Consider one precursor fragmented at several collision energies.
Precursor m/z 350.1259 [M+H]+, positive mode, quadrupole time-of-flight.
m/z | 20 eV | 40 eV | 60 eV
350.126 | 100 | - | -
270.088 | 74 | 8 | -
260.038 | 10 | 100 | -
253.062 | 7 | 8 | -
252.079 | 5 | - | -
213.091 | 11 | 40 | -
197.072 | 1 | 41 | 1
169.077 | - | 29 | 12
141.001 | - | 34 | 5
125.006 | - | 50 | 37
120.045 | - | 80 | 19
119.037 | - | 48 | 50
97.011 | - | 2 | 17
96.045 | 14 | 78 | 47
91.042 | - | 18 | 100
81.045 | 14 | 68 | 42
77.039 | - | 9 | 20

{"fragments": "270.088 C14H12N3O3+; 197.072 C12H9N2O+; 169.077 C11H9N2+; 81.045 C4H5N2+", "formula": "C18H15N5O3", "smiles": "O=C(NCc1ncc[nH]1)c1cc(-c2ccco2)nc2onc(C3CC3)c12", "name": "3-cyclopropyl-6-(furan-2-yl)-N-[(1H-imidazol-2-yl)methyl]-[1,2]oxazolo[5,4-b]pyridine-4-carboxamide"}
